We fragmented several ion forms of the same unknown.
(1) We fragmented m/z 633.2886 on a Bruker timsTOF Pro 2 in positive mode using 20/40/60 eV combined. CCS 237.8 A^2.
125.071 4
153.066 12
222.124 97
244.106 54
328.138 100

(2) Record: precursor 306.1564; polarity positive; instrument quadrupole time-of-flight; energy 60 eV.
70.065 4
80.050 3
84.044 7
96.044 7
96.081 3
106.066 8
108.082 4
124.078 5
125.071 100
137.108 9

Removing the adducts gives 305.1497 from 633.2886 as [2M+Na]+, 305.1491 from 306.1564 as [M+H]+.
{"formula": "C14H19N5O3", "fragments": "from the [M+H]+ precursor, 125.071 C6H9N2O+; 124.078 C7H10NO+; 96.044 C5H6NO+; 80.050 C5H6N+; 70.065 C4H8N+", "smiles": "Cc1nc(C2CCCN2Cc2cc(=O)n(C)c(=O)n2C)no1"}
